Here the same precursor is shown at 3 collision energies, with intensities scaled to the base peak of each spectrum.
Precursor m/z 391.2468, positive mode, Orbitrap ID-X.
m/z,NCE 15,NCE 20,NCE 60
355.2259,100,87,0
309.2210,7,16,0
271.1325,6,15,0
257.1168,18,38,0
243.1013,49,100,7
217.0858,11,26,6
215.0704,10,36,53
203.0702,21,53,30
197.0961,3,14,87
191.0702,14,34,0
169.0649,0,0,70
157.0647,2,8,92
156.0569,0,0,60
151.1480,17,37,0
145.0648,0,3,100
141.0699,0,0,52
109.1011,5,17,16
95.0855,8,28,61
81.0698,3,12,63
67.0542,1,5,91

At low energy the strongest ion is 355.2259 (C23H31O3+), but at high energy 145.0648 (C10H9O+) outgrows it.
1. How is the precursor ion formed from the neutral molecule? [M+H]+
2. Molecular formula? C23H34O5
3. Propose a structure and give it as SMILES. CCCCCC(O)CCC1C(O)CC2Cc3c(cccc3OCC(=O)O)CC21
4. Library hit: Treprostinil
